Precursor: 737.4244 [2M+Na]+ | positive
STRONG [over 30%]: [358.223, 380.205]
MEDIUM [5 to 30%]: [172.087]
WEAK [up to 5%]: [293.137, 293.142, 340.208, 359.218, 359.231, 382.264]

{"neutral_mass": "357.2165", "formula": "C19H27N5O2", "fragments": "380.205 C19H27N5NaO2+; 293.137 C15H18N4NaO+; 172.087 C10H10N3+", "smiles": "CN(C)C(=O)CC1(O)CCCN(Cc2cn(C)nc2-c2cccnc2)C1", "instrument": "Bruker timsTOF Pro 2", "collision_energy": "stepped 20/40/60 eV", "ccs": "267.3"}
